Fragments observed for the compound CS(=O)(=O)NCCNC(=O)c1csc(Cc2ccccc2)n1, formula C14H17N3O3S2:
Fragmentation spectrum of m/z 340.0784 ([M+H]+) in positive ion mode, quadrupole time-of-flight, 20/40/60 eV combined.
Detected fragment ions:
202.0329 100 (C11H8NOS+),
340.0792 60 (C14H18N3O3S2+),
134.0190 49,
91.0547 36 (C7H7+),
322.0685 13 (C14H16N3O2S2+),
245.0750 7 (C13H13N2OS+),
244.0910 6 (C13H14N3S+),
174.0376 6 (C10H8NS+)
Ion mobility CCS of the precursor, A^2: 174.8
